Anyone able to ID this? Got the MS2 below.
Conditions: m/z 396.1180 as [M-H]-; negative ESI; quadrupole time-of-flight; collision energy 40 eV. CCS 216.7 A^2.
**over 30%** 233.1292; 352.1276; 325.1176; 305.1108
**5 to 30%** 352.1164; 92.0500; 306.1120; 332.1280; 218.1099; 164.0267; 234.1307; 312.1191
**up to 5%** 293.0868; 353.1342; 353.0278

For [M-H]- the neutral molecule weighs 396.1180 + 1.0073 = 397.1253.
147 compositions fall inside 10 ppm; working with C18H18F3N3O4 (+0.8 ppm; RDBE 10).
Here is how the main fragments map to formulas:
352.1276 C17H17F3N3O2-, loss of carbon dioxide (CO2)
92.0500 C6H6N-, loss of C12H11F3N2O4
Cleaved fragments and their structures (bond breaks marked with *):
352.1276 *c1cnn(-c2ccc(C(=O)NC(COC)C3CC3)cc2)c1C(F)(F)F
Identified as COCC(NC(=O)c1ccc(-n2ncc(C(=O)O)c2C(F)(F)F)cc1)C1CC1 (molecular formula C18H18F3N3O4).
